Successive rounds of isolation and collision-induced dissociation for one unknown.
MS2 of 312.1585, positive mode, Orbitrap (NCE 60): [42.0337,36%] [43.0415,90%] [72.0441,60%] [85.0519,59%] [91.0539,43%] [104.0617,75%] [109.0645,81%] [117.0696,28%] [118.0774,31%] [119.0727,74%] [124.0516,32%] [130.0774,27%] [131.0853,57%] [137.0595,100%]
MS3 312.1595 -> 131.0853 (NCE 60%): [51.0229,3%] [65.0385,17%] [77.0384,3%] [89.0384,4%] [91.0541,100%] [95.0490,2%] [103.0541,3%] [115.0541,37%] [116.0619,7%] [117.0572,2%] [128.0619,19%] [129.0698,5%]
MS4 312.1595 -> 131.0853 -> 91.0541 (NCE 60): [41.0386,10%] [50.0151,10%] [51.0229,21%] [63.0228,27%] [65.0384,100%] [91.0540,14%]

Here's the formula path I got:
C19H22NO3+ -(C9H11NO3)-> C10H11+ -(C3H4)-> C7H7+
Which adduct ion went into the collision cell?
[M+H]+
What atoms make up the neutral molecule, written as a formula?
C19H21NO3
In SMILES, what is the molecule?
COc1ccc(OCC(=O)N2CCC(c3ccccc3)C2)cc1
